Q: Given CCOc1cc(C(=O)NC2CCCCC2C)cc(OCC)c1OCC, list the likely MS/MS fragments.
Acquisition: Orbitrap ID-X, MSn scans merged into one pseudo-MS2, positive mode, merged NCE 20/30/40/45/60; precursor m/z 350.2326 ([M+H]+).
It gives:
53.0385 ... 0.067 [C4H5+]; 55.0540 ... 0.284 [C4H7+]; 69.0696 ... 0.023 [C5H9+]; 81.0334 ... 0.426 [C5H5O+]; 91.0540 ... 0.022; 97.1010 ... 0.088 [C7H13+]; 109.0282 ... 0.481; 109.0646 ... 0.040 [C7H9O+]; 127.0388 ... 0.335; 137.0596 ... 0.086; 155.0701 ... 0.225; 183.1016 ... 0.505 [C10H15O3+]; 211.1330 ... 0.220 [C12H19O3+]; 237.1122 ... 0.056 [C13H17O4+]; 254.1386 ... 0.186 [C13H20NO4+]; 350.2323 ... 1.000 [C20H32NO4+]
